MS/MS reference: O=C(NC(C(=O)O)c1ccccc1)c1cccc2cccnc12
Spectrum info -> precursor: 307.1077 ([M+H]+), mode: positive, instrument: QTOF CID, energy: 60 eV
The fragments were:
75.024:25[C6H3+] 77.039:80[C6H5+] 101.039:193[C8H5+] 128.050:999[C9H6N+] 156.045:149[C10H6NO+]
